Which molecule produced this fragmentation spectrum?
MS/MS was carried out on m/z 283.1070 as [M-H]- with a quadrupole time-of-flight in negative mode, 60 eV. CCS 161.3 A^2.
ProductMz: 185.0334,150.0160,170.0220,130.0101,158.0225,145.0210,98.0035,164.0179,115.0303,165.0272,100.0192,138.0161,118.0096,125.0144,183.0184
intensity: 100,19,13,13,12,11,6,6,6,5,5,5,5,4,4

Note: [M-H]- assumed; M = 283.1070 + 1.0073 = 284.1143 Da.
Entry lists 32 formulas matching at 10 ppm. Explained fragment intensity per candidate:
C14H15F3N2O +2.2 ppm, 98%
C12H12N8O +3.1 ppm, 84%
C11H22ClFN2OS +6.1 ppm, 85%
Final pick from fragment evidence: C14H15F3N2O, at +2.2 ppm, RDBE 7.
Main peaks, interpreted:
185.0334 C8H4F3N2-, loss of C6H10O
170.0220 C8H3F3N-, loss of C6H11NO
164.0179 C8H2F2N2-, loss of C6H12FO
158.0225 C7H3F3N-, loss of C7H11NO
150.0160 C8H2F2N-, loss of C6H12FNO
145.0210 C8H2FN2-, loss of C6H12F2O
130.0101 C8HFN-, loss of C6H13F2NO
115.0303 C7H3N2-, loss of C7H11F3O
98.0035 C7N-, loss of C7H14F3NO
The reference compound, N#Cc1ccc(NC2CCCCC2O)cc1C(F)(F)F, has the formula C14H15F3N2O.
